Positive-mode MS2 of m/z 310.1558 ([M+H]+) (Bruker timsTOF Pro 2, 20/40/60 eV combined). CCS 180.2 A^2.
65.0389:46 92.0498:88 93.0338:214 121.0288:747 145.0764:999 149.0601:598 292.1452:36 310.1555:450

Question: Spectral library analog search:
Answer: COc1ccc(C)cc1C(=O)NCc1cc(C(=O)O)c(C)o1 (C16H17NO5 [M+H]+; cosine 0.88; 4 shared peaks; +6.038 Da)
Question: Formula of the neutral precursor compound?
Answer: C18H19N3O2
Question: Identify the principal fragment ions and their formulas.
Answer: 292.1452 C18H18N3O+; 149.0601 C9H9O2+; 145.0764 C9H9N2+; 121.0288 C7H5O2+; 93.0338 C6H5O+; 92.0498 C6H6N+; 65.0389 C5H5+
Question: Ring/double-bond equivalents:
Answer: 11
Question: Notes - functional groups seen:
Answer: amide, benzene ring, imidazole
Question: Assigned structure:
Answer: c1cccc2[nH]c(CCNC(=O)c3ccc(OCC)cc3)nc12
